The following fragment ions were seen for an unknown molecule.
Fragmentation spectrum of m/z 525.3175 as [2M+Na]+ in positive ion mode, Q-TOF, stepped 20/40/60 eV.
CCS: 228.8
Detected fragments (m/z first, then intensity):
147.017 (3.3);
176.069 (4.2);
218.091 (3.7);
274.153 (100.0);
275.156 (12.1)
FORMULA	C13H21N3O2
SMILES	CC(C)(C)c1noc(CCC(=O)N2CCCC2)n1
